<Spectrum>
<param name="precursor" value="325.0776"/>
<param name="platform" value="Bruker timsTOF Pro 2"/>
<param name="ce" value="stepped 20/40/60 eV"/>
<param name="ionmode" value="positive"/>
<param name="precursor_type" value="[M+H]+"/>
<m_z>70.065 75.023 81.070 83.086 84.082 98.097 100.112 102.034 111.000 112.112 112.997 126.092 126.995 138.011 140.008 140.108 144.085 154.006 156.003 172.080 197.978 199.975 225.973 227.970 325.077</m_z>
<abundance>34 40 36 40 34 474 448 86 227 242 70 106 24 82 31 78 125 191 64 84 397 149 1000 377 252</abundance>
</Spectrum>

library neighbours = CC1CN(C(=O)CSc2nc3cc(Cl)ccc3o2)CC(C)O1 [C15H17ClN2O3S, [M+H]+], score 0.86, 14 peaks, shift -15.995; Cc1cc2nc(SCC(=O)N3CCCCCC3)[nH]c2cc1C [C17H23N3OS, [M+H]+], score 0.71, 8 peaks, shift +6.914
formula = C15H17ClN2O2S
smiles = CC1CCCN(C(=O)CSc2nc3cc(Cl)ccc3o2)C1
